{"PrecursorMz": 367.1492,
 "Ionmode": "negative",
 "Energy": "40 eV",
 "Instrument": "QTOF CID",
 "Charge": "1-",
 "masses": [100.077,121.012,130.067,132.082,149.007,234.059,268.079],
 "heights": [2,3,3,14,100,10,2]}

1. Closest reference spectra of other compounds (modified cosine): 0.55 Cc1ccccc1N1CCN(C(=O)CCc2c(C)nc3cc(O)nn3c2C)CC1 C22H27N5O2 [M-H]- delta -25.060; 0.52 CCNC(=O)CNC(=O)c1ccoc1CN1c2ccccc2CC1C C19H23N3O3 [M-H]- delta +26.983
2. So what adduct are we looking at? [M-H]-
3. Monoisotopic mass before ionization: 368.1558
4. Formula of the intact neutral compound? C21H24N2O2S
5. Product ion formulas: 234.059 C12H12NO2S-; 149.007 C8H5OS-; 132.082 C9H10N-
6. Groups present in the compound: amide, thioether, benzene ring
7. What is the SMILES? N(C(=O)c1ccccc1SCC(=O)NC(C)C)c1ccc2c(c1)CCC2
